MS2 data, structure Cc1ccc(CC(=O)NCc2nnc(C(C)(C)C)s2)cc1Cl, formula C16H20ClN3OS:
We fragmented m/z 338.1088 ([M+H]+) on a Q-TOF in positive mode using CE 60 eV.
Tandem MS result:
strong (>30%): 87.0018 [C2H3N2S+] 139.0320 [C6H7N2S+] 143.0646 [C6H11N2S+]
medium (5-30%): 77.0391 [C6H5+] 103.0545 [C8H7+] 104.0619 [C8H8+]
weak (<5%): 91.0539 [C7H7+] 93.0709 [C7H9+] 97.0111 102.0465 [C8H6+] 112.0345 128.0409 [C5H8N2S+] 172.0910 [C7H14N3S+]
